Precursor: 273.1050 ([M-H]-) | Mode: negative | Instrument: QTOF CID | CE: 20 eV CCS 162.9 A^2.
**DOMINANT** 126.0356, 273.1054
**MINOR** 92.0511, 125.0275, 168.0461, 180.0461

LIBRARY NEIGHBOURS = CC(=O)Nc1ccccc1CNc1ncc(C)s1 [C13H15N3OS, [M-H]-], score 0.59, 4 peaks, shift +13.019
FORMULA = C15H15FN2O2
SMILES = c1cccc(CCCC(=O)Nc2cc(F)ccc2O)n1
NAME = N-(5-fluoro-2-hydroxyphenyl)-4-(pyridin-2-yl)butanamide
